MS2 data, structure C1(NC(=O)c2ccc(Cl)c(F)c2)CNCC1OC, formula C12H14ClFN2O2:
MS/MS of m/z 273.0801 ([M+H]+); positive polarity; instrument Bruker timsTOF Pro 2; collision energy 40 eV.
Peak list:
strong (>30%): 68.050 128.991 156.986
weak (<5%): 143.006 174.012
